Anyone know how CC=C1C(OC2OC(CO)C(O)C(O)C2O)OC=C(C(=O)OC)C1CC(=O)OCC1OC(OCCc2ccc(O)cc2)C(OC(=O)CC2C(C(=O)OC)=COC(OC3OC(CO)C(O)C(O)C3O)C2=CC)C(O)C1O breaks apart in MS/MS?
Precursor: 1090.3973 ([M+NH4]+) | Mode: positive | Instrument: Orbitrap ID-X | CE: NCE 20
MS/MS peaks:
strong (>30%): 165.0546 225.0763
medium (5-30%): 369.1193 207.0653 351.1078 593.1913 151.0391
